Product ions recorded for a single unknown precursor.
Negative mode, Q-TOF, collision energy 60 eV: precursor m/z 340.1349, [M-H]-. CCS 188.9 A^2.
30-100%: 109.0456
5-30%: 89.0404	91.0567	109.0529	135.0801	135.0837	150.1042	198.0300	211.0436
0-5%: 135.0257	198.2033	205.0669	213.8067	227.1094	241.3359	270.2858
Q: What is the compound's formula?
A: C20H20FNO3
Q: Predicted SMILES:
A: O=C(O)Cc1cccc(C(=O)NC2(Cc3cccc(F)c3)CCC2)c1
